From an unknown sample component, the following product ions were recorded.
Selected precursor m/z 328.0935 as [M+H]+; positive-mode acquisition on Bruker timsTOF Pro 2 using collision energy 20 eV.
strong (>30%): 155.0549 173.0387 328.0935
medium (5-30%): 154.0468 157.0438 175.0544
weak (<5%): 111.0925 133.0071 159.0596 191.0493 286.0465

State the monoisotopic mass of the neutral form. 327.0853
Calculated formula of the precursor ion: C14H16F2N3O2S+
Assign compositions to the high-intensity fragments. 286.0465 C11H10F2N3O2S+; 154.0468 C8H6F2N+
Annotation, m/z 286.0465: C11H10F2N3O2S+
Proposed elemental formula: C14H15F2N3O2S
Substructures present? aniline nitrogen, sulfonamide, benzene ring, imidazole, aryl fluoride
Resolved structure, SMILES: CC(C)n1cnc(S(=O)(=O)N2CCc3c(F)cc(F)cc32)c1
